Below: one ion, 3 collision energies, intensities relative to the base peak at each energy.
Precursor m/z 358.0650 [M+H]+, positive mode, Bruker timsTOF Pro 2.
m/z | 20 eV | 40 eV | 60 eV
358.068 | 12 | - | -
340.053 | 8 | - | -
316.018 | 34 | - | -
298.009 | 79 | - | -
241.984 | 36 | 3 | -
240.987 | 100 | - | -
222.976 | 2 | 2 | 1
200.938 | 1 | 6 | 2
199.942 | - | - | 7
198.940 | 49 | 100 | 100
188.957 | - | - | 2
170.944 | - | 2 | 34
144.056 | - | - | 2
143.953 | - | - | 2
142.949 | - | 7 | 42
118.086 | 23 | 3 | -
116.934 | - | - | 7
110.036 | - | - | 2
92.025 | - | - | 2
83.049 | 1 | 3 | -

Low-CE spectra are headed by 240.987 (C10H10BrO2+); high-CE spectra are headed by 198.940 (C7H4BrO2+).
Which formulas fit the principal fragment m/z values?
316.018 C12H15BrNO4+, 298.009 C12H13BrNO3+, 241.984 C9H9BrNO2+, 240.987 C10H10BrO2+, 198.940 C7H4BrO2+, 170.944 C6H4BrO+, 142.949 C5H4Br+, 118.086 C5H12NO2+
Neutral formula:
C15H20BrNO4
Top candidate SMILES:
CC(C)Oc1cc(Br)ccc1C(=O)NC(C)C(C)C(=O)O
